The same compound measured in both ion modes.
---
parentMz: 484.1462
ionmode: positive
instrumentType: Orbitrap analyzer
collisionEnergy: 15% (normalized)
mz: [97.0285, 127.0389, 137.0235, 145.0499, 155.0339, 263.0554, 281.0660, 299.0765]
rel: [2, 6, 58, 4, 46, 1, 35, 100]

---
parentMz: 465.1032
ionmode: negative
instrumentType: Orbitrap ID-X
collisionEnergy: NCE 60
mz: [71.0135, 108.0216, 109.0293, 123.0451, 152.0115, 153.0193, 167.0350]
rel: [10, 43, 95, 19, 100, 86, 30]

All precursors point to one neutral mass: 466.1124 from 484.1462 as [M+NH4]+; 466.1105 from 465.1032 as [M-H]-.
Q: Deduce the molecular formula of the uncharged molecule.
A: C21H22O12
Q: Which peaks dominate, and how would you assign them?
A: from the [M-H]- precursor, 167.0350 C8H7O4-; 153.0193 C7H5O4-; 152.0115 C7H4O4-; 109.0293 C6H5O2-; 108.0216 C6H4O2-
Q: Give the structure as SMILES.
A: c1(C(=O)OCC2OC(Oc3ccc(C(=O)O)cc3OC)C(O)C(O)C2O)ccc(O)c(O)c1
